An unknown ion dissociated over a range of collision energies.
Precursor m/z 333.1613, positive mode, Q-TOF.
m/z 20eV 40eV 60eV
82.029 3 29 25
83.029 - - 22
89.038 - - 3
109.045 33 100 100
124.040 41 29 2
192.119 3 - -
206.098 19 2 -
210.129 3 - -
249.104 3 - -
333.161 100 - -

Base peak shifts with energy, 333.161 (C18H22FN2O3+) first, then 109.045 (C7H6F+) at the top of the ramp.
Question: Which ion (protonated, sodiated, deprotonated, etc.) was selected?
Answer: [M+H]+
Question: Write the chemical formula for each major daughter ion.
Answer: 206.098 C12H13FNO+, 124.040 C6H6NO2+, 109.045 C7H6F+, 82.029 C4H4NO+
Question: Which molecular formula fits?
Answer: C18H21FN2O3
Question: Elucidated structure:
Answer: Cc1noc(C)c1C(=O)N(Cc1cccc(F)c1)CC1CCCO1
